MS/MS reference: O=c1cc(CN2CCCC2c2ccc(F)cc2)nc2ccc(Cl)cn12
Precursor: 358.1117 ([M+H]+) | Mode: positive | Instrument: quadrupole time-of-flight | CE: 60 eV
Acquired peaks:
109.0453:100[C7H6F+] 165.0222:94 139.0063:40 193.0174:38[C9H6ClN2O+] 111.9955:18 134.0532:17[C9H7F+] 147.0608:11[C10H8F+] 149.0768:10[C10H10F+]
